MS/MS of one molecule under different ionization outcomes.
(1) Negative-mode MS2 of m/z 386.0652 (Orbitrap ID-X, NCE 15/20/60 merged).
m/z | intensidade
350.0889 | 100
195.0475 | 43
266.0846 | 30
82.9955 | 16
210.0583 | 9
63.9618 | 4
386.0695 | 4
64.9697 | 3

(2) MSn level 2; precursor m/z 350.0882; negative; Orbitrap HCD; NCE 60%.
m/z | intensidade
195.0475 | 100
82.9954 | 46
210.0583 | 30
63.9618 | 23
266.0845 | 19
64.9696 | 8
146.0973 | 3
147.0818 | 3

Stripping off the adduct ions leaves 351.0958 from 386.0652 as [M+Cl]-, 351.0955 from 350.0882 as [M-H]-.
{"formula": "C17H21NO3S2", "fragments": "from the [M+Cl]- precursor, 350.0889 C17H20NO3S2-, 266.0846 C13H16NO3S-, 210.0583 C10H12NO2S-, 195.0475 C10H11O2S-, 82.9955 C4H3S-", "smiles": "C(C)(O)(CNS(=O)(=O)c1ccc2c(c1)CCCC2)c1cccs1"}
